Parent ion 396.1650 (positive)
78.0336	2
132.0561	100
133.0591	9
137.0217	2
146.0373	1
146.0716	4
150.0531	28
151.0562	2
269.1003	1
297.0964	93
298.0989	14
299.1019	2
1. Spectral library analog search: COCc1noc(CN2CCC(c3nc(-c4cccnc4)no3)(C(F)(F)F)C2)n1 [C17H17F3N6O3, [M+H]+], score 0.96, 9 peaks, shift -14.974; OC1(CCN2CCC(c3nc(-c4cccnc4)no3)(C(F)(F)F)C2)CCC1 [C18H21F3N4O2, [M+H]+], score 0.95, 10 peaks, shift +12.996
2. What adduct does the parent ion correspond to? [M+H]+
3. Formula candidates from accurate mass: C18H20F3N5O2 (+2.1 ppm), C15H24F3N5O2S (-6.5 ppm), C11H26FN3O11 (+6.5 ppm); 105 CHNOPSFCl formulas within 10 ppm
4. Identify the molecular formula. C18H20F3N5O2
5. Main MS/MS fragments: 297.0964 C13H12F3N4O+, 150.0531 C6H7F3N+, 146.0716 C8H8N3+, 132.0561 C7H6N3+
6. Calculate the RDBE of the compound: 10
7. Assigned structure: CN(C(=O)CN1CCC(c2nc(-c3ccncc3)no2)(C(F)(F)F)C1)C1CC1
8. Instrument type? Bruker timsTOF Pro 2
9. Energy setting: 40 eV
10. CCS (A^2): 192.3
